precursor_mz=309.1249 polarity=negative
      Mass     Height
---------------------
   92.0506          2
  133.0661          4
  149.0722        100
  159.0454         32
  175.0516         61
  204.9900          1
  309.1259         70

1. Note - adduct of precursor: [M-H]-
2. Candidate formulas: C18H18N2O3 (+1.4 ppm), C13H21F3N2OS (-1.6 ppm), C15H19FN2O4 (-2.3 ppm), C6H18F4N8S (+3.4 ppm), C10H22N4O5S (+3.5 ppm); 21 CHNOPSFCl formulas within 5 ppm
3. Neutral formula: C18H18N2O3
4. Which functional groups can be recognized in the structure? amide, benzene ring
5. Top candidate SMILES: CNC(=O)c1cccc(NC(=O)C2CCOc3ccccc32)c1
6. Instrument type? Orbitrap ID-X
7. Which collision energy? 20% (normalized)
